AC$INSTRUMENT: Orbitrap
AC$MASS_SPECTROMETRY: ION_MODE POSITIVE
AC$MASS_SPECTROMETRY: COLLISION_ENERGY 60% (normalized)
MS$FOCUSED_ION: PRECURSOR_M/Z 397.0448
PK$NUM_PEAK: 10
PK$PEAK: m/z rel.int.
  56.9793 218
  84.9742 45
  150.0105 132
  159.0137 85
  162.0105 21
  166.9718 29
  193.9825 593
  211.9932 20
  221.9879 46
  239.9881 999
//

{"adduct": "[M+H]+", "formula": "C17H17ClN2O3S2", "fragments": "193.9825 C9H5ClNS+; 84.9742 C3HOS+; 56.9793 C2HS+", "groups": "ester, amide, thioether, benzene ring, thiazole, aryl chloride", "smiles": "CCOC(=O)C1CSCCN1C(=O)c1csc(-c2ccccc2Cl)n1"}
